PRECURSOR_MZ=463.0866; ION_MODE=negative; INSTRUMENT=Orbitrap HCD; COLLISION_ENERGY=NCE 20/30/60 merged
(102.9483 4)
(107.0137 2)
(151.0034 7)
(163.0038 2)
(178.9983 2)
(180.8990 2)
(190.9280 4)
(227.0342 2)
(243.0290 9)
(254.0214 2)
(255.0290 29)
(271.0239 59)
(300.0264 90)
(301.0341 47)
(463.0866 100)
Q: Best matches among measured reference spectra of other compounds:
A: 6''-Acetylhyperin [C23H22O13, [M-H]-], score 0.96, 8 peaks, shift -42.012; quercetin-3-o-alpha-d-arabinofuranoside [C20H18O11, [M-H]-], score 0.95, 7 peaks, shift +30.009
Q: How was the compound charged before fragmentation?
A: [M-H]-
Q: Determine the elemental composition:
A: C21H20O12
Q: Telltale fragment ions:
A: 151.0034 = flavonoid A-ring RDA ion (1,3A-)
Q: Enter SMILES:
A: O=c1c(OC2OC(CO)C(O)C(O)C2O)c(-c2ccc(O)c(O)c2)oc2cc(O)cc(O)c12
Q: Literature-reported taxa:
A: Hypericum perforatum, Malus pumila, Malus domestica and others
